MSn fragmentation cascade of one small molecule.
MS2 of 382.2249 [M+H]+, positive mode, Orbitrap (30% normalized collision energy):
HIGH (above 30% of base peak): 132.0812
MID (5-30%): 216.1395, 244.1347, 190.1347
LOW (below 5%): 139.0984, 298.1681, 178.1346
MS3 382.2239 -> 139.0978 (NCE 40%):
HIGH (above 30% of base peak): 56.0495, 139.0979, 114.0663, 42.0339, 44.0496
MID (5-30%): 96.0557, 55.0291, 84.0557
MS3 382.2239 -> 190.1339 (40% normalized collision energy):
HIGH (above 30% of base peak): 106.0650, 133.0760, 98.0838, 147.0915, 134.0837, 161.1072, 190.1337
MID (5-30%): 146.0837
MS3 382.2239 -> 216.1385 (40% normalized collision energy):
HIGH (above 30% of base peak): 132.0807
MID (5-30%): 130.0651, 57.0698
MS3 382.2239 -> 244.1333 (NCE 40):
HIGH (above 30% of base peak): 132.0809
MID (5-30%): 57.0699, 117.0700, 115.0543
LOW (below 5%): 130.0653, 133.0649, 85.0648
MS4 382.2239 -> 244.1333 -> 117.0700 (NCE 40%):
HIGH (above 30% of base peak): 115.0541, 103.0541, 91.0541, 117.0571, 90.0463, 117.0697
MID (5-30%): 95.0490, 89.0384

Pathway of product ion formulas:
C21H28N5O2+ -(C15H17NO2)-> C6H11N4+
C21H28N5O2+ -(C7H10N4O)-> C14H18NO+
C21H28N5O2+ -(C6H10N4)-> C15H18NO2+ -(C6H9NO2)-> C9H9+
{"formula": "C21H27N5O2", "smiles": "Cc1nnc2n1CCN(C(=O)C1Cc3ccccc3CN1C(=O)CC(C)C)C2"}
